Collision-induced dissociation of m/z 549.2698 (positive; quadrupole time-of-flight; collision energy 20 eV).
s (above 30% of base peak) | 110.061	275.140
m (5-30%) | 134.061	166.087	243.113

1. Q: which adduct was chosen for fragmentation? [2M+H]+
2. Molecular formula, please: C15H18N2O3
3. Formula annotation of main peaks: 275.140 C15H19N2O3+; 166.087 C9H12NO2+; 110.061 C6H8NO+
4. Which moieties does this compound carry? ester, methoxy, aniline nitrogen, benzene ring
5. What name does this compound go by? methyl 4-{[(3,5-dimethyl-1,2-oxazol-4-yl)methyl]amino}-3-methylbenzoate
6. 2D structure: Cc1onc(C)c1CNc1ccc(C(=O)OC)cc1C
